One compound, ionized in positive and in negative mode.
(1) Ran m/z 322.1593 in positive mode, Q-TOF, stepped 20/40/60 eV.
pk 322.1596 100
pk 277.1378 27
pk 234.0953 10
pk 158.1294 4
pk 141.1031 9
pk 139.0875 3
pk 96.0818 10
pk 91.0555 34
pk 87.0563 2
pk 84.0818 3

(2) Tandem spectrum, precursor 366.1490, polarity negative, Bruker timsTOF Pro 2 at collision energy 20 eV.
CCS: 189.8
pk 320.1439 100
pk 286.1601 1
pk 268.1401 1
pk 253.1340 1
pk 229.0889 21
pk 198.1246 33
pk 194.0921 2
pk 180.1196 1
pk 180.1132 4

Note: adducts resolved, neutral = 321.1520 from 322.1593 as [M+H]+; 321.1508 from 366.1490 as [M+HCOO]-.
FORMULA	C16H23N3O2S
FRAGMENTS	from the [M+HCOO]- precursor, 320.1439 C16H22N3O2S-, 198.1246 C9H16N3O2-, 180.1132 C9H14N3O-
NAME	2-(benzylsulfanyl)-N-[1-(carbamoylmethyl)piperidin-4-yl]acetamide
SMILES	C(=O)(CSCc1ccccc1)NC1CCN(CC(N)=O)CC1
